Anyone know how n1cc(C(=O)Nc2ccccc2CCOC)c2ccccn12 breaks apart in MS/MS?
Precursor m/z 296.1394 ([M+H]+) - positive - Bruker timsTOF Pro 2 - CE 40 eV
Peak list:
strong (>30%): 145.041 [C8H5N2O+]
medium (5-30%): 117.046 [C7H5N2+]
weak (<5%): 90.034 [C6H4N+]
